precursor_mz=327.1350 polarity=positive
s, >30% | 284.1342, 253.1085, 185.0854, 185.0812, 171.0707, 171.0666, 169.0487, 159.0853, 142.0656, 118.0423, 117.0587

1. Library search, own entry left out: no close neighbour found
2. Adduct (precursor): [M+H]+
3. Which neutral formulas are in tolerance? C15H25ClF2OS (-1.7 ppm), C18H18N2O4 (+3.3 ppm), C13H16F2N6O2 (-7.8 ppm); 55 CHNOPSFCl formulas within 10 ppm
4. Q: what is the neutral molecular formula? C18H18N2O4
5. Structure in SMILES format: COc1ccc(-c2cncc(C(=O)N3CCC(C(=O)O)C3)c2)cc1
6. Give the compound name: 1-[5-(4-methoxyphenyl)pyridine-3-carbonyl]pyrrolidine-3-carboxylic acid
7. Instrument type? Bruker timsTOF Pro 2
8. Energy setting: 60 eV
